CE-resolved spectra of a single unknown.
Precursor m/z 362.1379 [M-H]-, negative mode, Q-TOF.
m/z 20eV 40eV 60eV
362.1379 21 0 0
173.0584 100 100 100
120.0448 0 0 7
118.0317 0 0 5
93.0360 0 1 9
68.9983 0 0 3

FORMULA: C20H20F3NO2
SMILES: CC1COc2ccccc2C1NC(=O)Cc1cccc(CC(F)(F)F)c1
NAME: N-(3-methyl-3,4-dihydro-2H-1-benzopyran-4-yl)-2-[3-(2,2,2-trifluoroethyl)phenyl]acetamide
